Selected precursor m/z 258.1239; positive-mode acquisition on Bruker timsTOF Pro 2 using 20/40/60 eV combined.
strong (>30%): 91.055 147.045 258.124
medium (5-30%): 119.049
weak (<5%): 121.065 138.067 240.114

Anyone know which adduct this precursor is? [M+H]+. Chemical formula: C14H15N3O2. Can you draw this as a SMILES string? Cc1n[nH]c(C)c1NC(=O)c1ccc2c(c1)CCO2.
